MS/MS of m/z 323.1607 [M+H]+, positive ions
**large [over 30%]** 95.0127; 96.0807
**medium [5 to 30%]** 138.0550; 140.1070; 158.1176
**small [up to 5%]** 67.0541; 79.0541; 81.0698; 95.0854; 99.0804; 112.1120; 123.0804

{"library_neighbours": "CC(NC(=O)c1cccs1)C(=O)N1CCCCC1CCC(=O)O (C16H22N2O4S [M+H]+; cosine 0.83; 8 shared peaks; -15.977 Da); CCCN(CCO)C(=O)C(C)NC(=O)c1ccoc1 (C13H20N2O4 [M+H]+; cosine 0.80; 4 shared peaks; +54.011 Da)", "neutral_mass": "322.1529", "formula": "C16H22N2O5", "groups": "carboxylic acid; amide; piperidine; furan", "smiles": "CC(NC(=O)c1ccco1)C(=O)N1CCCC(CCC(=O)O)C1", "instrument": "Orbitrap ID-X", "collision_energy": "NCE 60"}
